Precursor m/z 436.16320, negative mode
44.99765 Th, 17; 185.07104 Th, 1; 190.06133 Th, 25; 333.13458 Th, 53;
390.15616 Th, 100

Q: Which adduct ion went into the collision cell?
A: [M+HCOO]-
Q: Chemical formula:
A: C21H21N5O3
Q: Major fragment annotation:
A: 390.15616 C21H20N5O3-, 190.06133 C9H8N3O2-
Q: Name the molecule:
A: N-[2-(1H-INDOL-3-YL)ETHYL]-1,3,7-TRIMETHYL-2,4-DIOXO-1H,2H,3H,4H-PYRIDO[2,3-D]PYRIMIDINE-5-CARBOXAMIDE
Q: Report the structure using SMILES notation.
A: Cc1cc(C(=O)NCCc2c[nH]c3ccccc23)c2c(=O)n(C)c(=O)n(C)c2n1
Q: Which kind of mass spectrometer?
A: Orbitrap ID-X
Q: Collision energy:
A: NCE 20
